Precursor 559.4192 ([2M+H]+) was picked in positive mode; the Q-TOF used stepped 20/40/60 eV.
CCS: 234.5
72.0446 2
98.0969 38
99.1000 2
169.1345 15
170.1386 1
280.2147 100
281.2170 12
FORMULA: C14H25N5O
PRECURSOR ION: C28H51N10O2+
FRAGMENTS: 280.2147 C14H26N5O+, 169.1345 C9H17N2O+, 98.0969 C6H12N+
SMILES: CC(C)c1nncn1CCNC(=O)C1NCCC1(C)C
